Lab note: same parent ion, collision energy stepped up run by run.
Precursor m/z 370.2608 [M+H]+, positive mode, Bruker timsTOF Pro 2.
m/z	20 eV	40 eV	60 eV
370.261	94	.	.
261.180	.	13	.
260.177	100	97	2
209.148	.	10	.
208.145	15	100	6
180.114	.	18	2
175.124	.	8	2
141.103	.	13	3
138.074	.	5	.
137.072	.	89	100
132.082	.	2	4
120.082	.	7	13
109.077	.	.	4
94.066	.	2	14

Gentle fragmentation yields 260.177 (C15H22N3O+) as the main ion, while stronger fragmentation makes 137.072 (C7H9N2O+) the main ion.
Which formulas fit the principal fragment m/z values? 260.177 C15H22N3O+; 208.145 C11H18N3O+; 180.114 C9H14N3O+; 141.103 C7H13N2O+; 137.072 C7H9N2O+; 120.082 C8H10N+; 94.066 C6H8N+
What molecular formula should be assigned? C21H31N5O
SMILES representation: CC(CCN1CCN(c2ccccc2)CC1)NC(=O)N1CCC(C#N)CC1
